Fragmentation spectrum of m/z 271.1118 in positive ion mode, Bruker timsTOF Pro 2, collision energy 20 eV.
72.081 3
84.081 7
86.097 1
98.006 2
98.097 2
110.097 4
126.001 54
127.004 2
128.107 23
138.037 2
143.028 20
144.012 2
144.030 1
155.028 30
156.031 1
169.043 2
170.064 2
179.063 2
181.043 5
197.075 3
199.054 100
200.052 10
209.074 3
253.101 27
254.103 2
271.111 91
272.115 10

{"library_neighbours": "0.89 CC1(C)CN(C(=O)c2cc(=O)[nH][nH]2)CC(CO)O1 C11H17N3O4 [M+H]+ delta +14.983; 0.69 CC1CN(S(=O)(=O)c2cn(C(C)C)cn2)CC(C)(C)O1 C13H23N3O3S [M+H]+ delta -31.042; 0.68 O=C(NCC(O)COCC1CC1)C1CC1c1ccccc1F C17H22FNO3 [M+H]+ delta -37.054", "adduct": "[M+H]+", "formula": "C12H18N2O3S", "precursor_ion": "C12H19N2O3S+", "smiles": "C(O)C1CN(C(=O)c2cc(C)sn2)CC(C)(C)O1"}
